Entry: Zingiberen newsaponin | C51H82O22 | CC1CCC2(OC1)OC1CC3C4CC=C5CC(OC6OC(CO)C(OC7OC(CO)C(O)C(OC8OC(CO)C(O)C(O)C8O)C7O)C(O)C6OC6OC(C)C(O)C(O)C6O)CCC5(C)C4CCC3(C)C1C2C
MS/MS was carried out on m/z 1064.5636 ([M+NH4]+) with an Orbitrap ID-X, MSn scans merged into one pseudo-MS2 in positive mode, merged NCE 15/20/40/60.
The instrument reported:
abundant [above 30% of base peak] at m/z 85.028 [C4H5O2+]	129.055 [C6H9O3+]	147.065 [C6H11O4+]	309.120 [C12H21O9+]	415.323 [C27H43O3+].
less abundant [5-30%] at m/z 57.033 [C3H5O+]	71.049 [C4H7O+]	273.098	397.314.
